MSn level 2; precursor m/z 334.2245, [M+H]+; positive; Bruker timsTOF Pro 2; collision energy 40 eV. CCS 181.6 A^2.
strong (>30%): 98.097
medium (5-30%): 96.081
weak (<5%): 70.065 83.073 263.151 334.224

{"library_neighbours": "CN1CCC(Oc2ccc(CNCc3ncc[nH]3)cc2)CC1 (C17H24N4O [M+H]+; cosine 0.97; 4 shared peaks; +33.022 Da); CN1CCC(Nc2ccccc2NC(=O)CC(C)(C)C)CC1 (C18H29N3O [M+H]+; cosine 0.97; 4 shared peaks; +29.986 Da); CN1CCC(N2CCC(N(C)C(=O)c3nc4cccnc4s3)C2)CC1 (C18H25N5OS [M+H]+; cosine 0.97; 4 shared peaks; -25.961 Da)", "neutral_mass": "333.2165", "formula": "C17H27N5O2", "precursor_ion": "C17H28N5O2+", "diagnostic_ions": "70.065 = pyrrolinium (proline/pyrrolidine immonium)", "smiles": "C1C(N(C)C(=O)c2ncc(OC)cn2)CCN1C1CCN(C)CC1", "name": "5-methoxy-N-methyl-N-[1-(1-methylpiperidin-4-yl)pyrrolidin-3-yl]pyrimidine-2-carboxamide"}
